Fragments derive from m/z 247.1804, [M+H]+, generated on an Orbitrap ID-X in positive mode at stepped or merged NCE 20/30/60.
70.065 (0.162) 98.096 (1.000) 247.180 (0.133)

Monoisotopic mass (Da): 246.1732. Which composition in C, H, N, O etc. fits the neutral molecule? C15H22N2O. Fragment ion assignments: 98.096 C6H12N+; 70.065 C4H8N+. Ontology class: Organoheterocyclic compounds > Piperidines > Piperidinecarboxylic acids and derivatives. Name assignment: mepivacaine. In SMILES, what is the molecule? Cc1cccc(C)c1NC(=O)C1CCCCN1C.
